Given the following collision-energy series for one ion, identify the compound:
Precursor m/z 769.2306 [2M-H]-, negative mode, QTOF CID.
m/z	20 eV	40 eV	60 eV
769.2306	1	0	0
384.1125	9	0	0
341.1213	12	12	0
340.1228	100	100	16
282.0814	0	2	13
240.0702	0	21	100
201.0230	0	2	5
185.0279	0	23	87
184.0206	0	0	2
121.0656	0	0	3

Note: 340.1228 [C16H22NO5S-] is the top peak at low CE, replaced by 240.0702 [C11H14NO3S-] once the energy is high.
Annotated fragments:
340.1228 C16H22NO5S-, 282.0814 C13H16NO4S-, 240.0702 C11H14NO3S-, 185.0279 C8H9O3S-
Neutral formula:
C17H23NO7S
What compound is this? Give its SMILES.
C1N(S(=O)(=O)c2ccc(OC)cc2CC(=O)O)CC(C)OC12CCOC2
Annotated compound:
2-[5-methoxy-2-({7-methyl-2,6-dioxa-9-azaspiro[4.5]decan-9-yl}sulfonyl)phenyl]acetic acid
